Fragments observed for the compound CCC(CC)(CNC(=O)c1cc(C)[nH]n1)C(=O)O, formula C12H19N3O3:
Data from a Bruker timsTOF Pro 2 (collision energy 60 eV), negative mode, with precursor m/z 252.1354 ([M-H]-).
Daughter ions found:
Mz 81.0463 Int 100 C4H5N2-,
Mz 106.0418 Int 41 C5H4N3-,
Mz 124.0503 Int 33 C5H6N3O-
